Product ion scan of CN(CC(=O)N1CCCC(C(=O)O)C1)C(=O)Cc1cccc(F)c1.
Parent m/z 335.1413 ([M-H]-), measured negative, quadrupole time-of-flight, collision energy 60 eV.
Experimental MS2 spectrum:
Major [>30%]: 128.0714 [C6H10NO2-]	155.1188 [C8H15N2O-]	135.0248 [C8H4FO-]	87.0569 [C3H7N2O-]
Moderate [5-30%]: 109.0455 [C7H6F-]
Minor [<5%]: 115.0176 [C8H3O-]	153.1025 [C8H13N2O-]	89.0395 [C7H5-]	126.0924 [C7H12NO-]
Ion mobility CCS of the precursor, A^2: 177.5
